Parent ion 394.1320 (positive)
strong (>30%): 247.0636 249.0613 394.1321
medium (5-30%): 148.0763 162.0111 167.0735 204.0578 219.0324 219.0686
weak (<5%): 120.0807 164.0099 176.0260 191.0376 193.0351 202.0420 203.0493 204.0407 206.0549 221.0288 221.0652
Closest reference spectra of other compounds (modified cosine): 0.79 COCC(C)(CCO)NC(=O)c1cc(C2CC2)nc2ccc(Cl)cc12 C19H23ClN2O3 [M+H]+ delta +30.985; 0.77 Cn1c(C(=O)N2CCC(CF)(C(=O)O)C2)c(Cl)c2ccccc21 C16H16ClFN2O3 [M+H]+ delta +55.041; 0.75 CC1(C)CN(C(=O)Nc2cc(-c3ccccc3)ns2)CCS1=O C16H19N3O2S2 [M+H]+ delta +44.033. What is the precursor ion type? [M+H]+. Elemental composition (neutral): C22H20ClN3O2. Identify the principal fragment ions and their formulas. 247.0636 C13H12ClN2O+, 219.0686 C12H12ClN2+, 204.0578 C12H11ClN+, 162.0111 C9H5ClN+, 148.0763 C9H10NO+. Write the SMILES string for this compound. O=C(NC1CCCc2[nH]c(=O)ccc21)c1cc(C2CC2)nc2ccc(Cl)cc12. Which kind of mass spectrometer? Bruker timsTOF Pro 2. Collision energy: 20/40/60 eV combined. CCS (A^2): 200.6.
